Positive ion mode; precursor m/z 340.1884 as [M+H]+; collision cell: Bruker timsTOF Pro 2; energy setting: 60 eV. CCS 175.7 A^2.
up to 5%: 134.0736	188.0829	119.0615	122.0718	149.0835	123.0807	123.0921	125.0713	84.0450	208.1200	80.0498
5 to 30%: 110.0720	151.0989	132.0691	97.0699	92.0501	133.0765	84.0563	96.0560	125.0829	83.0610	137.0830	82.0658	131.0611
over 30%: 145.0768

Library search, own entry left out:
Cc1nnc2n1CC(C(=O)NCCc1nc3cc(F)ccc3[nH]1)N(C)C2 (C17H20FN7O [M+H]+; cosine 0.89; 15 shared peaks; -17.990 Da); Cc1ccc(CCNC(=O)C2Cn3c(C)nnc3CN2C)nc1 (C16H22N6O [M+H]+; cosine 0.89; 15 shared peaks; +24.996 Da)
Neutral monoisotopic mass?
339.1808
Formula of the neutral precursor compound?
C17H21N7O
Annotated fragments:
151.0989 C7H11N4+; 145.0768 C9H9N2+; 110.0720 C5H8N3+
Inferred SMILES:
Cc1nnc2n1CC(C(=O)NCCc1nc3ccccc3[nH]1)N(C)C2
